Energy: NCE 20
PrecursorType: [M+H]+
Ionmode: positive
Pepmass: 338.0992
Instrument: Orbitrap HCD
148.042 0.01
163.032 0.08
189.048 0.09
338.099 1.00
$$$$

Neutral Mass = 337.0919
Formula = C15H19N3O2S2
Rdbe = 8
Groups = sulfonamide, benzene ring, thiazole
Smiles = CN(CC1CN(c2nc3ccccc3s2)C1)S(=O)(=O)C1CC1
Name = N-{[1-(1,3-benzothiazol-2-yl)azetidin-3-yl]methyl}-N-methylcyclopropanesulfonamide
